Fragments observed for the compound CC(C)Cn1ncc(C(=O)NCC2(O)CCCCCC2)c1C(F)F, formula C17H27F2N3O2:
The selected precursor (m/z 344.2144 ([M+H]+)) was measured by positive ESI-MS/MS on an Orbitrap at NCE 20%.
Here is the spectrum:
109.1011 4
198.1037 9
201.0834 94
218.1101 6
306.1979 8
326.2038 100
